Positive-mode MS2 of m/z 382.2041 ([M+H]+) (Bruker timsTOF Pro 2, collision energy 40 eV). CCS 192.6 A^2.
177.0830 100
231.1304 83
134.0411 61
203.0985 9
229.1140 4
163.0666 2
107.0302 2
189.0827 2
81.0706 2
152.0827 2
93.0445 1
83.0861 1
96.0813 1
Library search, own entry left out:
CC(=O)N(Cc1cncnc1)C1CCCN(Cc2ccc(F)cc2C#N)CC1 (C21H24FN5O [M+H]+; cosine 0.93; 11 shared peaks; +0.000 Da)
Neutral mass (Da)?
381.1965
Possible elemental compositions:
C21H24FN5O (+0.9 ppm), C24H23N5 (+3.9 ppm), C19H34Cl2FNO (-8.7 ppm); 51 CHNOPSFCl formulas within 10 ppm
Which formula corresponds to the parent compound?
C21H24FN5O
Product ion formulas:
231.1304 C14H16FN2+; 229.1140 C14H14FN2+; 203.0985 C12H12FN2+; 177.0830 C10H10FN2+; 134.0411 C8H5FN+
Suggested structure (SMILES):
CC(=O)N(Cc1cncnc1)C1CCCN(Cc2cc(C#N)ccc2F)CC1
